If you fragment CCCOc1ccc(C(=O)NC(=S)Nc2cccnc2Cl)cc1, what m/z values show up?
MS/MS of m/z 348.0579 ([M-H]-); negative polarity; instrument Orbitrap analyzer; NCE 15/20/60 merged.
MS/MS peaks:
#M/Z	Rel. Int.	Ion
41.998	23	CNO-
149.005	10	C6H3N3S-
178.086	100
312.080	19	C16H14N3O2S-
